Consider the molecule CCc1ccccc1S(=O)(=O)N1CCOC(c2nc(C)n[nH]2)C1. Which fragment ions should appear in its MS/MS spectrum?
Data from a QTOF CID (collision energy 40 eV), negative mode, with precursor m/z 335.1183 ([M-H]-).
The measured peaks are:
(96.0560,51)
(108.0560,2)
(110.0344,21)
(121.0654,9)
(124.0501,17)
(167.0940,24)
(169.0329,100)
(185.0302,3)
(210.0608,3)
CCS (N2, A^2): 192.8
